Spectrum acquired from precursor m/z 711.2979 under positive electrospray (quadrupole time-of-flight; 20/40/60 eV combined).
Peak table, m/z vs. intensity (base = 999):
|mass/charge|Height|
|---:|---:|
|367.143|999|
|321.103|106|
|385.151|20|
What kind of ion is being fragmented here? [2M+Na]+
What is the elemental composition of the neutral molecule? C19H21FN2O3
Suggested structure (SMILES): C1C(c2cccc(F)c2)CN1C(=O)c1c(C)[nH]c(C(=O)OCC)c1C
